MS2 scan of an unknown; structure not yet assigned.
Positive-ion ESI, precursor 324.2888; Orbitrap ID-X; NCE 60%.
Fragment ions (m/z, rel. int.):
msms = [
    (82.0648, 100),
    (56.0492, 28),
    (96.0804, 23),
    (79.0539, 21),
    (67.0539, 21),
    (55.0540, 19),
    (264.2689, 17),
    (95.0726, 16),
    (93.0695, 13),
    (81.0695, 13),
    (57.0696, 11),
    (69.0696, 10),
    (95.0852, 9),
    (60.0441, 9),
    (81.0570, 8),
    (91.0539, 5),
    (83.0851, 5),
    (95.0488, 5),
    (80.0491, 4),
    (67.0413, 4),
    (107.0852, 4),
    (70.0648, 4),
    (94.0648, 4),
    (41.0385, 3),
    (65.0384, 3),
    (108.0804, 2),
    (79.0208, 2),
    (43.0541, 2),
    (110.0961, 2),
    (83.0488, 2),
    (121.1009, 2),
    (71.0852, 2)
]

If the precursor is [M+H-H2O]+, then M = 324.2888 + 17.0033 = 341.2921 Da.
Candidate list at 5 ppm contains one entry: C20H39NO3 (-2.7 ppm, RDBE 2).
Taking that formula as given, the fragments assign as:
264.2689 C18H34N+, loss of C2H4O2; d18:1 sphingoid base
96.0804 C6H10N+, loss of C14H28O2
82.0648 C5H8N+, loss of C15H30O2
79.0539 C6H7+, loss of C14H31NO2
67.0539 C5H7+, loss of C15H31NO2
56.0492 C3H6N+, loss of C17H32O2
55.0540 C4H7+, loss of C16H31NO2
Interpreted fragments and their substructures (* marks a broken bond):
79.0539 *C=CCCCC*
67.0539 *C=CCCC*
55.0540 *CCCC
Compound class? Ceramides
Our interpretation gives N-acetylsphingosine (C20H39NO3): C(CCC)CCCCCCCCCC=CC(O)C(CO)NC(C)=O
